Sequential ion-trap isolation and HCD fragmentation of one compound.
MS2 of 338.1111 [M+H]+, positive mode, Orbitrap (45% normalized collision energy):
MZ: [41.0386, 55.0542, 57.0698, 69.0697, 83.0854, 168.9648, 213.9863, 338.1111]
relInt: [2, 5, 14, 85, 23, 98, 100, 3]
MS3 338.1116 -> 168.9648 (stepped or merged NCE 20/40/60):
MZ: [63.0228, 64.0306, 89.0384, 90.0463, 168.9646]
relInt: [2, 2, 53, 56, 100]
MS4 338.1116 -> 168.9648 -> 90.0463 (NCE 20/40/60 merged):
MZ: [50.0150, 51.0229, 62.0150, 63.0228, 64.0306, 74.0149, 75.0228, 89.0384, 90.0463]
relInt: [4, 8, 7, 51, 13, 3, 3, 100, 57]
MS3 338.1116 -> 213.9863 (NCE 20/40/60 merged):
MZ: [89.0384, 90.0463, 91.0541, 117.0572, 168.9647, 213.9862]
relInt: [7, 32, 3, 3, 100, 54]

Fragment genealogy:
C17H25BrNO+ -(C10H19NO)-> C7H6Br+ -(Br)-> C7H6+
C17H25BrNO+ -(C9H16)-> C8H9BrNO+
1. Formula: C17H24BrNO
2. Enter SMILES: C1C(C)CC(NC(=O)Cc2ccc(Br)cc2)CC1(C)C
